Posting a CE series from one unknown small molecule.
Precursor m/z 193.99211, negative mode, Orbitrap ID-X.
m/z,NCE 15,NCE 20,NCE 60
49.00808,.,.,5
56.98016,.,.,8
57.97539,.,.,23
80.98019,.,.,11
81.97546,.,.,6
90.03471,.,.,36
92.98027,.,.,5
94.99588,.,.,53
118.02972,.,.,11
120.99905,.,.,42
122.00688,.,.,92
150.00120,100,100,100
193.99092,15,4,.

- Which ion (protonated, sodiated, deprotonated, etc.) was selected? [M-H]-
- Top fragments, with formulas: 150.00120 C7H4NOS-; 122.00688 C6H4NS-; 120.99905 C6H3NS-
- Which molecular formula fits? C8H5NO3S
- Candidate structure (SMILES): O=C(O)c1cc2ccsc2c(=O)[nH]1
